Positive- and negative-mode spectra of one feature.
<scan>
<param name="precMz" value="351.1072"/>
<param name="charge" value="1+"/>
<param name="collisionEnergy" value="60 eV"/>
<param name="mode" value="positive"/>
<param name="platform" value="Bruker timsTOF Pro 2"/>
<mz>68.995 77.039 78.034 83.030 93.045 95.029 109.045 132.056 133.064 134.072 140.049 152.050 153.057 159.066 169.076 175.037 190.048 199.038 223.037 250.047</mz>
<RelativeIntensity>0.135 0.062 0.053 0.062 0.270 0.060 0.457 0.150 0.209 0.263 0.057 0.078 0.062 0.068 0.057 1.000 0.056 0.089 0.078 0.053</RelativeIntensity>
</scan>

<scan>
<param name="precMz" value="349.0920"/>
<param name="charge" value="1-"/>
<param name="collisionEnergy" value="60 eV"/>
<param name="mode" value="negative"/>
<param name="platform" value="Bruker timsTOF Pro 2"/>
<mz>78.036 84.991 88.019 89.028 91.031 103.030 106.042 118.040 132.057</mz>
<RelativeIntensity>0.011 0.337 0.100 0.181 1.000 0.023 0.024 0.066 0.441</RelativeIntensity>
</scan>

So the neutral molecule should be 350.0999 from 351.1072 as [M+H]+, 350.0993 from 349.0920 as [M-H]-.
Formula	C16H13F3N4O2
Fragments	from the [M-H]- precursor, 132.057 C7H6N3-, 118.040 C6H4N3-, 84.991 CF3O-
Smiles	c1(CNC(=O)c2ccc3nnc(C)n3c2)ccc(OC(F)(F)F)cc1
